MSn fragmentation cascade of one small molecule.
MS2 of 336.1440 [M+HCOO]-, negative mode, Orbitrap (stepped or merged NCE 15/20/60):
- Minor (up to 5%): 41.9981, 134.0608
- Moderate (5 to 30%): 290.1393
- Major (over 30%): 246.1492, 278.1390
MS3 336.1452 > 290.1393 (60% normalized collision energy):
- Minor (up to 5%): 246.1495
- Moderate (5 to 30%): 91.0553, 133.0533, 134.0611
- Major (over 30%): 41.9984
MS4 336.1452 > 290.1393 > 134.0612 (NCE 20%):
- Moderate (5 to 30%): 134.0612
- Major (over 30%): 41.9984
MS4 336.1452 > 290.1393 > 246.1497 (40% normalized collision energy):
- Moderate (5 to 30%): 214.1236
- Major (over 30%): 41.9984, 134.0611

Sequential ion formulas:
C17H22NO6- -(CH2O2)-> C16H20NO4- -(C8H12O3)-> C8H8NO-
C17H22NO6- -(CH2O2)-> C16H20NO4- -(CO2)-> C15H20NO2-
Which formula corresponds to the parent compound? C16H21NO4. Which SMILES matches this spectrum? C(C(=O)O)c1cccc(C(=O)NC2CCCCC2OC)c1.
